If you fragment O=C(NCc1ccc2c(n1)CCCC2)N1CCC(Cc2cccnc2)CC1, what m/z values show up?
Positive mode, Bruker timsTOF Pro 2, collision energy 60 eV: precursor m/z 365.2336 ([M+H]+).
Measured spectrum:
m/z (Th) | Abundance | annotation
91.055 | 28 | C7H7+
92.050 | 58 | C6H6N+
105.071 | 102 | C8H9+
106.066 | 21 | C7H8N+
117.059 | 28 | C8H7N+
118.066 | 54 | C8H8N+
129.071 | 35 | C10H9+
130.066 | 36 | C9H8N+
131.074 | 96 | C9H9N+
134.097 | 29 | C9H12N+
144.081 | 81 | C10H10N+
146.097 | 1000 | C10H12N+
189.103 | 50 | C11H13N2O+
CCS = 189.8
